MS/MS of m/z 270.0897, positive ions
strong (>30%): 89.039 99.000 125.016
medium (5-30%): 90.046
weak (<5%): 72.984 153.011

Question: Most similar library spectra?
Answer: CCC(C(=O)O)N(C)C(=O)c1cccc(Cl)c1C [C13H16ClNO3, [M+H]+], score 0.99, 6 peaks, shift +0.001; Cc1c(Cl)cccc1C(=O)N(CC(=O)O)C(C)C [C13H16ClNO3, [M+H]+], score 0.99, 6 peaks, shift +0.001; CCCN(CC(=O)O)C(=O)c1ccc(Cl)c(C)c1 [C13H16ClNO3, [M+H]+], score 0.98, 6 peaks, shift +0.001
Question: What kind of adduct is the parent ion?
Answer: [M+H]+
Question: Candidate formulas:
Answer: C12H8FN7 (-0.4 ppm), C6H16ClN7OS (-0.5 ppm), C13H16ClNO3 (+2.1 ppm), C11H15N3O3S (-3.7 ppm), C11H12FN3O4 (+4.6 ppm); 25 CHNOPSFCl formulas within 10 ppm
Question: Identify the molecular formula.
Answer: C13H16ClNO3
Question: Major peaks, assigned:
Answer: 125.016 C7H6Cl+, 90.046 C7H6+, 89.039 C7H5+
Question: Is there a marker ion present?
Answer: 125.016 = chlorobenzyl
Question: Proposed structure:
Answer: Cc1c(Cl)cccc1C(=O)NC(C(=O)O)C(C)C
Question: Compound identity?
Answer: (2S)-2-[(3-chloro-2-methylphenyl)formamido]-3-methylbutanoic acid
Question: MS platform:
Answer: Bruker timsTOF Pro 2
Question: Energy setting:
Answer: 60 eV
Question: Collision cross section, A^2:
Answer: 228.1
